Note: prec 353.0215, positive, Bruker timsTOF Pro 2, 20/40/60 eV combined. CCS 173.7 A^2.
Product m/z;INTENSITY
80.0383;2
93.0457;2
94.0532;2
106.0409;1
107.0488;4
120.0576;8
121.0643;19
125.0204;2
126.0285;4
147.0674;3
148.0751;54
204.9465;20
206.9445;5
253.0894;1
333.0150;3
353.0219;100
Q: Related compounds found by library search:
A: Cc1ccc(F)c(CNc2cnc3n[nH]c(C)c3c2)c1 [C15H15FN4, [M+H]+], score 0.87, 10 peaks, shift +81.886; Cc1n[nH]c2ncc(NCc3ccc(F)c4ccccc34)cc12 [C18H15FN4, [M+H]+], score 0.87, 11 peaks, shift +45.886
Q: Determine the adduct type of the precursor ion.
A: [M+H]+
Q: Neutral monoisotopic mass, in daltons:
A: 352.0135
Q: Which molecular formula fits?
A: C14H11BrF2N4
Q: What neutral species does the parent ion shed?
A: FH (hydrogen fluoride) to 333.0150
Q: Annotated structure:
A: Cc1n[nH]c2ncc(NCc3ccc(Br)c(F)c3F)cc12
Q: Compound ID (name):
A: N-[(4-bromo-2,3-difluorophenyl)methyl]-3-methyl-1H-pyrazolo[3,4-b]pyridin-5-amine
